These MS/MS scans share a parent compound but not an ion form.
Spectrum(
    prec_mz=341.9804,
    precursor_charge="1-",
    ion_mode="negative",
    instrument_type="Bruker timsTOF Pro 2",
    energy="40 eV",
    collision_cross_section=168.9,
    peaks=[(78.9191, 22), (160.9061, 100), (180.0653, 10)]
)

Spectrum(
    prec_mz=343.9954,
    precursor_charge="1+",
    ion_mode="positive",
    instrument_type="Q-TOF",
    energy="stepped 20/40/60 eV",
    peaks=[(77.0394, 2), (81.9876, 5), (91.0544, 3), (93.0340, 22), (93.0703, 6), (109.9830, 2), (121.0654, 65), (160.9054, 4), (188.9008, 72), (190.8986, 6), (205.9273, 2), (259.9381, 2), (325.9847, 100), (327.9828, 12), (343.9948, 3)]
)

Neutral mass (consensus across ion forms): 342.9877 from 341.9804 as [M-H]-; 342.9881 from 343.9954 as [M+H]+
Q: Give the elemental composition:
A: C13H14BrNO3S
Q: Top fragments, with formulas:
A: from the [M-H]- precursor, 180.0653 C9H10NO3-, 160.9061 C4H2BrS-, 78.9191 Br-
Q: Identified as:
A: 3-(3-bromothiophene-2-amido)bicyclo[2.2.1]heptane-2-carboxylic acid
Q: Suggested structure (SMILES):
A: O=C(NC1C2CCC(C2)C1C(=O)O)c1sccc1Br
